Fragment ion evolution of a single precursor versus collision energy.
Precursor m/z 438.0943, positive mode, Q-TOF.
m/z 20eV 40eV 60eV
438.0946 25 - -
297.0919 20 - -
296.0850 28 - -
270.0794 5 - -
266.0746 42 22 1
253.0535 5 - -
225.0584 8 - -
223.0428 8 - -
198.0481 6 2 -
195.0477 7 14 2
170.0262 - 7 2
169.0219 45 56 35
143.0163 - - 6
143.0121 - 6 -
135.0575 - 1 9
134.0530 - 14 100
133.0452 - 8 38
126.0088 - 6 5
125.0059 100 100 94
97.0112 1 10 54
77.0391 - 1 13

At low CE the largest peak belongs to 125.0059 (C6H5OS+); by high CE, 134.0530 (C9H7F+) is largest.
Adduct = [M+H]+
Fragments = 296.0850 C15H16ClFNO2+, 266.0746 C14H14ClFNO+, 195.0477 C10H11O2S+, 169.0219 C9H7ClF+, 134.0530 C9H7F+, 133.0452 C9H6F+, 125.0059 C6H5OS+, 97.0112 C5H5S+
Formula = C21H21ClFNO4S
Smiles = O=C(NC1CC1c1ccc(Cl)c(F)c1)C1(S(=O)(=O)c2ccccc2)CCOCC1
